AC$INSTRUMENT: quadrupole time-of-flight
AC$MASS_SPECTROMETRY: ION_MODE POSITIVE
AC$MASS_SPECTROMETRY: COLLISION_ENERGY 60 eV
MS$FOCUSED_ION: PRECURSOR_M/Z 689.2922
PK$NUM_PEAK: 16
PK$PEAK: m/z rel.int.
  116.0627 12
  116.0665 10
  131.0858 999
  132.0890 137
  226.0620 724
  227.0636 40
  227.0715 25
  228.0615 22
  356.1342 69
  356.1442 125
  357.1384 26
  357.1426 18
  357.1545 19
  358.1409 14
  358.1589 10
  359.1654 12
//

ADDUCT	[2M+Na]+
FORMULA	C17H23N3O2S
PRECURSOR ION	C34H46N6NaO4S2+
RDBE	8
GROUPS	sulfonamide; benzene ring; pyrazole
SMILES	C(C)(C)Cn1cc(S(=O)(=O)NC2CCc3cc(C)ccc32)cn1
